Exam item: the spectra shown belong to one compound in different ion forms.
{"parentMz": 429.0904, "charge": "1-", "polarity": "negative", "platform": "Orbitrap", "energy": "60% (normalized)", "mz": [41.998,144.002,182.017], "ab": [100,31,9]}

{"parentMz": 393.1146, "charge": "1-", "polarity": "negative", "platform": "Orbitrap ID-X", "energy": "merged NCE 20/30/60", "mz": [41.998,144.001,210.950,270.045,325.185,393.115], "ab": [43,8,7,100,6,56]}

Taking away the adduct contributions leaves 394.1210 from 429.0904 as [M+Cl]-; 394.1219 from 393.1146 as [M-H]-.
- Give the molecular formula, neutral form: C18H20ClFN4O3
- Fragment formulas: from the [M+Cl]- precursor, 182.017 C9H6ClFN-; 144.002 C6H4ClFN-; 41.998 CNO-
- Which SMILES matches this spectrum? Clc1cc(N2CCC(NC(=O)NC3CC(=O)N(C4CC4)C3)C2=O)ccc1F
